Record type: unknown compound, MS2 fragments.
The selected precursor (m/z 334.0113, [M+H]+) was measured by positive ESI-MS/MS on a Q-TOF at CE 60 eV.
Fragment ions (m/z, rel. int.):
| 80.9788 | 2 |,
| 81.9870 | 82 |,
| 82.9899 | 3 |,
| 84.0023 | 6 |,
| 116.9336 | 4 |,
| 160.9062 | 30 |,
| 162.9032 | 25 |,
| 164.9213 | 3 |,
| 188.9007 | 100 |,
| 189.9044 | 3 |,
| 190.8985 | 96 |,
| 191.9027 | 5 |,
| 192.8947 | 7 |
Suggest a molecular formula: C12H16BrNO3S
Please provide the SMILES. CCC(CC)(CNC(=O)c1csc(Br)c1)C(=O)O
Which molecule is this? 2-{[(5-bromothiophen-3-yl)formamido]methyl}-2-ethylbutanoic acid
